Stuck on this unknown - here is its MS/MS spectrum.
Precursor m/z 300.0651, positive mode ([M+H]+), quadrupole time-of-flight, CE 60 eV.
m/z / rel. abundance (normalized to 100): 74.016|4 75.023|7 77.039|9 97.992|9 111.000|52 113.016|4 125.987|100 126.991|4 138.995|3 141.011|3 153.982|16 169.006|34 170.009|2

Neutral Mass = 299.0561
Precursor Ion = C13H15ClNO5+
Fragments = 169.006 C8H6ClO2+, 125.987 C6H3ClO+, 111.000 C6H4Cl+
Diagnostic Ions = 77.039 = phenyl
Formula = C13H14ClNO5
Rdbe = 7
Groups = carboxylic acid; amide; methoxy; benzene ring; morpholine; aryl chloride
Smiles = COc1cc(Cl)ccc1C(=O)N1CCOC(C(=O)O)C1
